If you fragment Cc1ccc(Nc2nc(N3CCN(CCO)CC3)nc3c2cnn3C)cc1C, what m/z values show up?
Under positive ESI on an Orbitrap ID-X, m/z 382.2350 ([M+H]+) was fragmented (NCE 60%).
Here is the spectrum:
70.0651	6	C4H8N+
88.0757	5	C4H10NO+
105.0700	5	C8H9+
149.0824	6
210.1030	5
252.1248	56	C14H14N5+
295.1672	100	C16H19N6+
321.1830	5	C18H21N6+
